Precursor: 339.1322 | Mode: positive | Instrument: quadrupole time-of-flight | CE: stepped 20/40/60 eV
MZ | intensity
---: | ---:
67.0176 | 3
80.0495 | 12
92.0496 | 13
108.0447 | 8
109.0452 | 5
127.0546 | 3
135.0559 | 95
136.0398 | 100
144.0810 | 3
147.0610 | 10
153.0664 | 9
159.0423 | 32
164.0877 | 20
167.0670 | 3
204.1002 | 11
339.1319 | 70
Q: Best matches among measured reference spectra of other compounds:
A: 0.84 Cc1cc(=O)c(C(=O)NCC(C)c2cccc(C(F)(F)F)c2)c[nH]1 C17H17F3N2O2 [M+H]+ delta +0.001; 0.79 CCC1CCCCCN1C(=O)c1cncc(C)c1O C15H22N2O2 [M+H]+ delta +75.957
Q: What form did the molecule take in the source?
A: [M+H]+
Q: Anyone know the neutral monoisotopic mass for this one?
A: 338.1242
Q: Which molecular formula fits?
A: C17H17F3N2O2
Q: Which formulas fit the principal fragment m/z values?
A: 204.1002 C10H13F3N+; 159.0423 C8H6F3+; 136.0398 C7H6NO2+; 92.0496 C6H6N+; 80.0495 C5H6N+
Q: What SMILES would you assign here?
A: Cc1cc(=O)c(C(=O)NC(C)Cc2ccccc2C(F)(F)F)c[nH]1
